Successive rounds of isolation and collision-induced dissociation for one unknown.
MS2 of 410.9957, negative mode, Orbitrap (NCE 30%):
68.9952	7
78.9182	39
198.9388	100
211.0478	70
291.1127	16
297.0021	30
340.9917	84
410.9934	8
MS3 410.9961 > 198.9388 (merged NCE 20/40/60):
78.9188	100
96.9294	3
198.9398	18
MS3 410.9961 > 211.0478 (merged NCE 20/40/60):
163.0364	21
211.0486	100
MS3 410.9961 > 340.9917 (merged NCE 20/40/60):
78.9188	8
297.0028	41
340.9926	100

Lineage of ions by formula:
C17H11BrF3N2O2- -(C7H5BrO2)-> C10H6F3N2-
{"adduct": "[M-H]-", "formula": "C17H12BrF3N2O2", "smiles": "O=C(c1ccccc1)N1N=C(c2cccc(Br)c2)CC1(O)C(F)(F)F"}
